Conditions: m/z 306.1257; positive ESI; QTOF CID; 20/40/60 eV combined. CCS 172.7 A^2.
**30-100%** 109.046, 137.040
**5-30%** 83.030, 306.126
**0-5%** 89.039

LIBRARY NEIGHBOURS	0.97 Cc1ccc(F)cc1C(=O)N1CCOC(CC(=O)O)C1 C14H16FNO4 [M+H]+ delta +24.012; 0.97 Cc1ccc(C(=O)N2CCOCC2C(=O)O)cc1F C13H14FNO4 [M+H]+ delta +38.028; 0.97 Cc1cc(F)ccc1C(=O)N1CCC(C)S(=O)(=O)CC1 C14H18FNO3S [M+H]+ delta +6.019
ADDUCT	[M+H]+
FORMULA	C15H16FN3O3
PRECURSOR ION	C15H17FN3O3+
DIAGNOSTIC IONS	109.046 = fluorobenzyl
GROUPS	amide, benzene ring, piperidine, aryl fluoride
SMILES	Cc1c(F)cccc1C(=O)N1CCC(c2n[nH]c(=O)o2)CC1
